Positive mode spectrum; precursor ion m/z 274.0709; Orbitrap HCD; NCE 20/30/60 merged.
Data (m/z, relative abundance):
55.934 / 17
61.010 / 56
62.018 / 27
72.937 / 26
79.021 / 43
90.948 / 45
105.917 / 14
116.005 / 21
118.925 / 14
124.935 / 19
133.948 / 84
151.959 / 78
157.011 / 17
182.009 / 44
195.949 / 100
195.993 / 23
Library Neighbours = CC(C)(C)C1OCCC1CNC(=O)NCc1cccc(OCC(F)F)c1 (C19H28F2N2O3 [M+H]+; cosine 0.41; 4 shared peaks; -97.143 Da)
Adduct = [M+H]+
Formula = C14H11NO5
Fragments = 182.009 C7H4NO5+
Class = Benzophenones
Smiles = Cc1ccc(C(=O)c2cc(O)c(O)c([N+](=O)[O-])c2)cc1
Name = Tolcapone
